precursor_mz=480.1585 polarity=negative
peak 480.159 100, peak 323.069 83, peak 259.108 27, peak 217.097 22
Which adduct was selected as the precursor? [M-H]-. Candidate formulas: C12H27Cl2F6N9 (-2.7 ppm), C25H27N3O5S (-2.8 ppm), C15H30F2N3O10P (+4.3 ppm); 153 CHNOPSFCl formulas within 5 ppm. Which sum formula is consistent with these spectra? C25H27N3O5S. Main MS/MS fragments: 323.069 C14H15N2O5S-; 259.108 C14H15N2O3-. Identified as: N-(3-ETHYL-4-{4-METHOXY-3-[(4-PHENYL-1,2,3,6-TETRAHYDROPYRIDIN-1-YL)SULFONYL]PHENYL}-1,2-OXAZOL-5-YL)ACETAMIDE. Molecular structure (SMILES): CCc1noc(NC(C)=O)c1-c1ccc(OC)c(S(=O)(=O)N2CC=C(c3ccccc3)CC2)c1. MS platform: Orbitrap ID-X. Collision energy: 20% (normalized).
